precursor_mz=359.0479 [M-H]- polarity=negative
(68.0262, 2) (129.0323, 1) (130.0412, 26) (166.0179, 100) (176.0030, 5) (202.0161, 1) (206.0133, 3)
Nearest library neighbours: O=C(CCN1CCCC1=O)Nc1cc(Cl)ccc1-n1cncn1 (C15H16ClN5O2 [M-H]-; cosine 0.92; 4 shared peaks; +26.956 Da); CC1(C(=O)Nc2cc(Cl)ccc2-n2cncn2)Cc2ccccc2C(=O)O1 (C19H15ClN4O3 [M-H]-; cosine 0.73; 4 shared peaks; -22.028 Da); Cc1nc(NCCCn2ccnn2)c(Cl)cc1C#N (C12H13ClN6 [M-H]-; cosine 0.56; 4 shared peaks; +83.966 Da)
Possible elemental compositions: C21H13O4P (+0.1 ppm), C17H14Cl2N4O (+2.0 ppm), C15H10ClFN6O2 (+3.9 ppm); 157 CHNOPSFCl formulas within 10 ppm
What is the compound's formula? C17H14Cl2N4O
How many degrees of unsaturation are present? 12
Compound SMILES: O=C(CCc1ccc(Cl)cc1)Nc1cc(Cl)ccc1-n1cncn1
Instrument: Bruker timsTOF Pro 2
Which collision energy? 60 eV
CCS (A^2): 184.1
